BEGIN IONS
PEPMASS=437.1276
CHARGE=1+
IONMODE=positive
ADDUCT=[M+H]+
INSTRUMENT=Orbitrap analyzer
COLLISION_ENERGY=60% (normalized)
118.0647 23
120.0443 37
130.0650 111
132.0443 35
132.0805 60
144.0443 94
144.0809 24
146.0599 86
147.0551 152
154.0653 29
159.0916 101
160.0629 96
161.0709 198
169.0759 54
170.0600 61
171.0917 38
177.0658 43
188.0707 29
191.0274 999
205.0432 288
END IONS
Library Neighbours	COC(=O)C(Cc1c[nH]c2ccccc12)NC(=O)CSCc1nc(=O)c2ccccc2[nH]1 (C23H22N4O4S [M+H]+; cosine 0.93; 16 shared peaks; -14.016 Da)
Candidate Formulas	C22H20N4O4S (-0.5 ppm), C16H19F3N4O7 (-0.6 ppm), C14H25Cl2F3N6S (+2.9 ppm), C13H21ClN8O7 (-4.2 ppm); 133 CHNOPSFCl formulas within 5 ppm
Formula	C22H20N4O4S
Fragments	205.0432 C10H9N2OS+; 191.0274 C9H7N2OS+; 147.0551 C8H7N2O+
Class	Organic acids and derivatives > Carboxylic acids and derivatives
Groups	carboxylic acid; amide; thioether; benzene ring; indole; pyrimidine
Smiles	O=C(CCSc1nc(=O)c2ccccc2[nH]1)NC(Cc1c[nH]c2ccccc12)C(=O)O
